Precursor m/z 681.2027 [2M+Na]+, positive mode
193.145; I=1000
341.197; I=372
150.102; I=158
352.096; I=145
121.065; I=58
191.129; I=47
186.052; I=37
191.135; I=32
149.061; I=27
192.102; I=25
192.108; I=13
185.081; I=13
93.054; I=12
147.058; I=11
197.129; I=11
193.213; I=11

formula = C18H16FNO4
fragments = 352.096 C18H16FNNaO4+; 186.052 C9H9NNaO2+; 121.065 C8H9O+
rdbe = 11
smiles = C(C(=O)O)C(NC(=O)c1ccc2c(c1)CCO2)c1ccc(F)cc1
instrument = Bruker timsTOF Pro 2
collision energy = 60 eV
ccs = 262.4
